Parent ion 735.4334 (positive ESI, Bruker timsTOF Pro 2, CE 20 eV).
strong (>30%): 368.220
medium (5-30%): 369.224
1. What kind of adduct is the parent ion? [2M+H]+
2. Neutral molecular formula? C19H25N7O
3. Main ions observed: 368.220 C19H26N7O+
